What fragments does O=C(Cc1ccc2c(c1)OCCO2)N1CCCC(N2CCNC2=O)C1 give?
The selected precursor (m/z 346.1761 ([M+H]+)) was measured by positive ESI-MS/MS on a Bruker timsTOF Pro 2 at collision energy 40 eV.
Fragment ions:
mass/charge | intensity | label
:-: | :-: | :-:
84.081 | 100 | C5H10N+
87.055 | 2 | C3H7N2O+
121.066 | 3 | C8H9O+
149.061 | 85 | C9H9O2+
153.104 | 8 | C8H13N2O+
170.130 | 97 | C8H16N3O+
Ion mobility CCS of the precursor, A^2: 174.9
